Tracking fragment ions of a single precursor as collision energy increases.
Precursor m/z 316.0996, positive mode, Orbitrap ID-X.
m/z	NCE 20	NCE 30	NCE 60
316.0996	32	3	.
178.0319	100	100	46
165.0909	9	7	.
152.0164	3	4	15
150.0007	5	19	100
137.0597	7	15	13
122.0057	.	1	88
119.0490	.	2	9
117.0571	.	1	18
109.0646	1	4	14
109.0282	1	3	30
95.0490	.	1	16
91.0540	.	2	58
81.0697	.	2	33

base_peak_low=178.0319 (C9H8NOS+); base_peak_high=150.0007 (C7H4NOS+)
What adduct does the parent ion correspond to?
[M+H]+
Main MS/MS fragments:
178.0319 C9H8NOS+; 152.0164 C7H6NOS+; 150.0007 C7H4NOS+; 137.0597 C8H9O2+; 122.0057 C6H4NS+; 109.0646 C7H9O+; 109.0282 C6H5O2+; 95.0490 C6H7O+
Elemental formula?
C17H17NO3S
What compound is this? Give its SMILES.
CCOc1ccc(OCCSc2nc3ccccc3o2)cc1
Annotated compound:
2-[2-(4-Ethoxy-phenoxy)-ethylsulfanyl]-benzooxazole
